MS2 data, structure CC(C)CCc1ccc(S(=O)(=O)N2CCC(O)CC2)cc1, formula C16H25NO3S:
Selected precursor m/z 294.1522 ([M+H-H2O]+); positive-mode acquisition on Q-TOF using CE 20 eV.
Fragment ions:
          M/Z    norm. int.
===========================
       82.065          0.04
      147.117          0.17
      211.080          1.00
      213.072          0.05
      240.106          0.34
      294.152          0.30
CCS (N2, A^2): 172.6
